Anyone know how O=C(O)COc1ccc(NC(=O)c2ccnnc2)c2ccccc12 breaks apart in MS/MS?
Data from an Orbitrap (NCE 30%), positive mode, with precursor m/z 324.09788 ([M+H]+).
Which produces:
80.03687;32 = C4H4N2+, 108.03178;100 = C5H4N2O+, 121.03966;14,
158.06012;32 = C10H8NO+, 216.06587;9 = C12H10NO3+, 217.07378;5 = C12H11NO3+,
238.07382;11, 265.08499;11, 278.09299;12 = C16H12N3O2+,
281.09253;10, 297.08765;5, 324.09818;33 = C17H14N3O4+
